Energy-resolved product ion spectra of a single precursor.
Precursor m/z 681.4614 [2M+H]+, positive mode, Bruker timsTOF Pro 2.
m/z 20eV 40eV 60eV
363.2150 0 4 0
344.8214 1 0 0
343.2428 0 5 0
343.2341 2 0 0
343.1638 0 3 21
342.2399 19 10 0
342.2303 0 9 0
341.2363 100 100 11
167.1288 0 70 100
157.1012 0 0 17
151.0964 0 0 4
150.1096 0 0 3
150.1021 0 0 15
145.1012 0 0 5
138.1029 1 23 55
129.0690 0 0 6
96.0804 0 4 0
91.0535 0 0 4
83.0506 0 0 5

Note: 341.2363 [C20H29N4O+] is the top peak at low CE, replaced by 167.1288 [C8H15N4+] once the energy is high.
{"fragments": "341.2363 C20H29N4O+, 167.1288 C8H15N4+, 157.1012 C12H13+, 150.1021 C8H12N3+, 138.1029 C7H12N3+", "formula": "C20H28N4O", "smiles": "OCC1(C(NCc2nnc3n2CCCCC3)c2ccccc2)CCC1", "name": "(1-{phenyl[({5H,6H,7H,8H,9H-[1,2,4]triazolo[4,3-a]azepin-3-yl}methyl)amino]methyl}cyclobutyl)methanol"}
